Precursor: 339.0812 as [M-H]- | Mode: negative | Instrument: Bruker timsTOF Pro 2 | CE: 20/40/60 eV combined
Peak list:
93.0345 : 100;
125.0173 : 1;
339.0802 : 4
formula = C18H16N2O3S
precursor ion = C18H15N2O3S-
fragments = 93.0345 C6H5O-
smiles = O=C(Nc1nccs1)c1ccccc1OCCOc1ccccc1
